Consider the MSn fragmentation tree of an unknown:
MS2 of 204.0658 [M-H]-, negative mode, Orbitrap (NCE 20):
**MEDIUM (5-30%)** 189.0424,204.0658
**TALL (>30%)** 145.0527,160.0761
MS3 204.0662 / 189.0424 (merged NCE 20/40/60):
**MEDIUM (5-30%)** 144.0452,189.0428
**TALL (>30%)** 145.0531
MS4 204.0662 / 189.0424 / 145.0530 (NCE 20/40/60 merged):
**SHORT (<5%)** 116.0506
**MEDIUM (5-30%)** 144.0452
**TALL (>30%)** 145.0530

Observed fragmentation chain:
C11H10NO3-, minus CH3 gives C10H7NO3-, minus CO2 gives C9H7NO-
1. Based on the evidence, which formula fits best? C11H11NO3
2. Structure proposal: COc1ccc2[nH]c(C)c(C(=O)O)c2c1
3. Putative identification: 5-Methoxy-2-methyl-1H-indole-3-carboxylic acid
